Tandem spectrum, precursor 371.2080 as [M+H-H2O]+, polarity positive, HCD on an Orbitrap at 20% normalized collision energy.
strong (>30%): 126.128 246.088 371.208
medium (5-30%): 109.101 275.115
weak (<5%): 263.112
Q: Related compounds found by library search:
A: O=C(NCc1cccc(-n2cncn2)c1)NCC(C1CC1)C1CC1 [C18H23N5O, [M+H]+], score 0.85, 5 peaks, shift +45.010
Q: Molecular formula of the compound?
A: C20H28N4O4
Q: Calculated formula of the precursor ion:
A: C20H27N4O3+
Q: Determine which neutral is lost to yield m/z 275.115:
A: C7H12
Q: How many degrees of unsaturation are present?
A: 9
Q: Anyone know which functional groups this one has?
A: alcohol, urea, benzene ring, morpholine
Q: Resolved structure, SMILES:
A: O=C(NCC1(O)CCCCCC1)Nc1ccc2nc(N3CCOCC3)oc2c1
